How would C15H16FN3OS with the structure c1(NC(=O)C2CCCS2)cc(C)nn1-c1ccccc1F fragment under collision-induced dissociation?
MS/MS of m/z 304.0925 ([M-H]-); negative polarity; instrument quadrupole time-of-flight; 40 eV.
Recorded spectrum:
strong (>30%): 143.0615 155.0489 170.0725
medium (5-30%): 198.0679
weak (<5%): 117.0450 141.0460 168.0571 256.0564
Collision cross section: 172.5
